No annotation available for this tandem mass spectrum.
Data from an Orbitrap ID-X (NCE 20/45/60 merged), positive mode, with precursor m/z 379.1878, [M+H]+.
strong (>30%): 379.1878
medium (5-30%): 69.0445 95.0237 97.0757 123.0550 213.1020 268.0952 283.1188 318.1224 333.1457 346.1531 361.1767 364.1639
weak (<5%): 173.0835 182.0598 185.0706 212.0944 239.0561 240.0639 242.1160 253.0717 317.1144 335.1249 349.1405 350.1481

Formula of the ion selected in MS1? C20H23N6O2+. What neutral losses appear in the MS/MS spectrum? CH3 (a methyl radical) to 364.1639, H2O (water) to 361.1767. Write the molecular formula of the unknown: C20H22N6O2. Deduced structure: CCn1nccc1C(=O)Nc1cc(-c2cc3c(OC)cccc3n2CC)[nH]n1.
